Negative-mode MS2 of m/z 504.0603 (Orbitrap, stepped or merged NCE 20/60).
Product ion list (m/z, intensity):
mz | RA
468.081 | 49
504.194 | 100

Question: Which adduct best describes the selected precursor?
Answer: [M+Cl]-
Question: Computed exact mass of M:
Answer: 469.0904
Question: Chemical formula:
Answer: C22H19ClF3NO5
Question: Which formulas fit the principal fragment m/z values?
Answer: 468.081 C22H18ClF3NO5-
Question: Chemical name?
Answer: Voruciclib
Question: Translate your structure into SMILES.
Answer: CN1CCC(c2c(O)cc(O)c3c(=O)cc(-c4ccc(C(F)(F)F)cc4Cl)oc23)C1CO
